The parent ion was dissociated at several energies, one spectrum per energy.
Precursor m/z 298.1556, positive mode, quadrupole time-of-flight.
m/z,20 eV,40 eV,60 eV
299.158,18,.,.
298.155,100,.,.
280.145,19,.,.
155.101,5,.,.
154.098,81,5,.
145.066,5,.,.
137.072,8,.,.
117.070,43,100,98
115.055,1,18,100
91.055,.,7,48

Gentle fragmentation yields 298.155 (C17H20N3O2+) as the main ion, while stronger fragmentation makes 115.055 (C9H7+) the main ion.
adduct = [M+H]+
fragments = 280.145 C17H18N3O+; 154.098 C7H12N3O+; 117.070 C9H9+; 115.055 C9H7+; 91.055 C7H7+
formula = C17H19N3O2
name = N-[(1S,2R,3R)-3-hydroxy-2-(1H-pyrazol-1-yl)cyclobutyl]-2,3-dihydro-1H-indene-2-carboxamide
smiles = O=C(NC1CC(O)C1n1cccn1)C1Cc2ccccc2C1
